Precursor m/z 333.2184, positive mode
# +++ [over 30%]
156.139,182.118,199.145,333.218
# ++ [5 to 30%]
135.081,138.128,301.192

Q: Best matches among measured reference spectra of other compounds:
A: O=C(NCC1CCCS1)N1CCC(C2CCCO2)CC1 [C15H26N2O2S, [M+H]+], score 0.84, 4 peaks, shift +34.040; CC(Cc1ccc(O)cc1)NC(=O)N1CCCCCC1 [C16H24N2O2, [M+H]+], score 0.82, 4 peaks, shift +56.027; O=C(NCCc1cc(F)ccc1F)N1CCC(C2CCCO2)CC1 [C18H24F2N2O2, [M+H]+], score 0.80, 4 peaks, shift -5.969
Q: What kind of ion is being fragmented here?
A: [M+H]+
Q: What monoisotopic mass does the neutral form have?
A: 332.2100
Q: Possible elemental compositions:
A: C19H28N2O3 (+3.4 ppm), C9H26F2N8O3 (+4.6 ppm), C13H29N6O2P (+6.5 ppm), C16H30ClFN4 (-9.6 ppm); 19 CHNOPSFCl formulas within 10 ppm
Q: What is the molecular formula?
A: C19H28N2O3
Q: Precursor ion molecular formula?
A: C19H29N2O3+
Q: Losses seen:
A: CH4O (methanol) to 301.192
Q: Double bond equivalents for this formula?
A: 7
Q: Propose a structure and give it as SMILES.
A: O(C)CC(NC(=O)N1CCC(C2CCCO2)CC1)c1ccccc1
Q: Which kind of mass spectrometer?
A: Bruker timsTOF Pro 2
Q: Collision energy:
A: 20 eV
Q: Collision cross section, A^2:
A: 186.2
